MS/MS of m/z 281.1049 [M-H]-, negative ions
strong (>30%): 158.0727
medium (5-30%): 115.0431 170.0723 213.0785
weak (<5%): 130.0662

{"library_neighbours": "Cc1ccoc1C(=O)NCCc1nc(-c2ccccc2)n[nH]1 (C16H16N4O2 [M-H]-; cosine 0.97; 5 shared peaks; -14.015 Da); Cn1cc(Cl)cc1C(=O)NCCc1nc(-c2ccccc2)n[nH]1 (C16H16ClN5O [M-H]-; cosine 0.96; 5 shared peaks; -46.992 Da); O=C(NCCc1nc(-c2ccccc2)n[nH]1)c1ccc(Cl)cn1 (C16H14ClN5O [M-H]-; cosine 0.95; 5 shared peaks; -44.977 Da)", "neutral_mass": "282.1117", "candidate_formulas": "C15H14N4O2 (+1.8 ppm), C11H19FO7 (+2.5 ppm), C10H20FN2O4P (-8.1 ppm); 25 CHNOPSFCl formulas within 10 ppm", "formula": "C15H14N4O2", "precursor_ion": "C15H13N4O2-", "fragments": "213.0785 C11H9N4O-; 170.0723 C10H8N3-; 158.0727 C9H8N3-", "rdbe": "11", "smiles": "c1(C(=O)NCCc2nc(-c3ccccc3)n[nH]2)ccco1", "name": "N-[2-(3-phenyl-1H-1,2,4-triazol-5-yl)ethyl]furan-2-carboxamide", "instrument": "Bruker timsTOF Pro 2", "collision_energy": "40 eV", "ccs": "168.8"}
